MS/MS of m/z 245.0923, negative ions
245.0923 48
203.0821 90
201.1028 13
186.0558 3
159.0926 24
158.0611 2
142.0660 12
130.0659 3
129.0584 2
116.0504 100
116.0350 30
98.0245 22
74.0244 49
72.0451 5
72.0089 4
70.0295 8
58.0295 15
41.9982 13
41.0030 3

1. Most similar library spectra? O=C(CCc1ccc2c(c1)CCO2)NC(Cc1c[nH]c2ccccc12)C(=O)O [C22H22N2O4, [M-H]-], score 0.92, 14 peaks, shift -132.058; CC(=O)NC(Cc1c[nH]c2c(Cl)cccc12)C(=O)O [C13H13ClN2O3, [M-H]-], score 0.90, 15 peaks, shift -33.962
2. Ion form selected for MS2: [M-H]-
3. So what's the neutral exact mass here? 246.1004
4. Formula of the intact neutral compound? C13H14N2O3
5. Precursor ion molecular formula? C13H13N2O3-
6. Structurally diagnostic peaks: 74.0244 = glycinate; 41.9982 = cyanate
7. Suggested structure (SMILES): c1ccc2[nH]cc(CC(NC(C)=O)C(=O)O)c2c1
8. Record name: N-Acetyl-L-tryptophan
9. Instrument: Orbitrap ID-X, MSn scans merged into one pseudo-MS2
10. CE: NCE 20/30/40/60 merged
